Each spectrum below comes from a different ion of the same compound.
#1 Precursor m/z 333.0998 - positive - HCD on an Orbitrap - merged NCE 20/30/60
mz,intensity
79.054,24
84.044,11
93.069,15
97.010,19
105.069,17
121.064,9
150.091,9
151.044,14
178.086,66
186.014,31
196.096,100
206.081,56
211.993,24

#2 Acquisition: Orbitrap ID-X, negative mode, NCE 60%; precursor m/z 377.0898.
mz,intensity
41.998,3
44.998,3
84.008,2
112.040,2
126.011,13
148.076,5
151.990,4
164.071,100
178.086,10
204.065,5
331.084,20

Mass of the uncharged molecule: 332.0925 from 333.0998 as [M+H]+; 332.0916 from 377.0898 as [M+HCOO]-.
formula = C17H17ClN2O3
fragments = from the [M+HCOO]- precursor, 331.084 C17H16ClN2O3-; 204.065 C11H10NO3-; 178.086 C10H12NO2-; 164.071 C9H10NO2-; 126.011 C6H5ClN-
smiles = O=C(CN1C(=O)C2C3CCC(C3)C2C1=O)Nc1cccc(Cl)c1
